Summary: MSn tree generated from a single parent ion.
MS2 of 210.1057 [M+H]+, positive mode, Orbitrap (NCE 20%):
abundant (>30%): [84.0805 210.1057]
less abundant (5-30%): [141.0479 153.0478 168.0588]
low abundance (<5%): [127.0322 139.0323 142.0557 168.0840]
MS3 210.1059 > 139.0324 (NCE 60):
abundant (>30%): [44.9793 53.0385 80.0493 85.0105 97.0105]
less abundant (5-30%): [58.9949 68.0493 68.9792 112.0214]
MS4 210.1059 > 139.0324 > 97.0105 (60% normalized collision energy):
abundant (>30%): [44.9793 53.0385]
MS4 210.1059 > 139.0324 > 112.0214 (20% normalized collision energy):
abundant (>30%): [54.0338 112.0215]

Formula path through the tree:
C10H16N3S+ -(C4H9N)-> C6H7N2S+ -(CH2N2)-> C5H5S+
C10H16N3S+ -(C4H9N)-> C6H7N2S+ -(CHN)-> C5H6NS+
{"formula": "C10H15N3S", "smiles": "C(C=C)N1CCc2nc(N)sc2CC1", "name": "Talipexole"}
